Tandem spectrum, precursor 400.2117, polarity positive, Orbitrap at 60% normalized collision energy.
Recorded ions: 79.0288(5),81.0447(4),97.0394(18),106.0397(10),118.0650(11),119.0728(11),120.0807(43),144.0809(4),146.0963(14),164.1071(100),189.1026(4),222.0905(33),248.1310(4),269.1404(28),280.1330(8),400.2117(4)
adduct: [M+H]+
formula: C24H25N5O
name: N-(3,5-DIMETHYLPHENYL)-2-[4-(MORPHOLIN-4-YL)PHENYL]IMIDAZO[1,2-A]PYRAZIN-3-AMINE
smiles: Cc1cc(C)cc(Nc2c(-c3ccc(N4CCOCC4)cc3)nc3cnccn23)c1
